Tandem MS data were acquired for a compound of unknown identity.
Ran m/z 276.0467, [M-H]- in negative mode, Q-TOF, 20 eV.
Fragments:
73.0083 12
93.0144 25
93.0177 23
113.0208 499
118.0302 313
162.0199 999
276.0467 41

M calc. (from [M-H]-): 276.0467 + 1.0073 = 277.0540 Da
Accurate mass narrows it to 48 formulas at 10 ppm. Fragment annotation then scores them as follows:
C7H6F3N7O2 +1.7 ppm, 100%
C12H11F4NS -3.1 ppm, 100%
C14H9F2NO3 -3.9 ppm, 100%
C11H10F3NO4 -8.0 ppm, 100%
Equally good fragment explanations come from C14H9F2NO3 and C7H6F3N7O2. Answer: C14H9F2NO3, with -3.9 ppm error and RDBE 10.
With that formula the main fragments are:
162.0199 C8H4NO3-, loss of C6H4F2
118.0302 C7H4NO-, loss of C7H4F2O2
113.0208 C6H3F2-, loss of C8H5NO3
Fragment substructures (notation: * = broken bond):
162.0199 *C(=O)Nc1ccc(C(=O)O)cc1
113.0208 *c1c(F)cccc1F
Best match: 4-(2,6-difluorobenzamido)benzoic acid (C14H9F2NO3), SMILES c1cc(NC(=O)c2c(F)cccc2F)ccc1C(=O)O
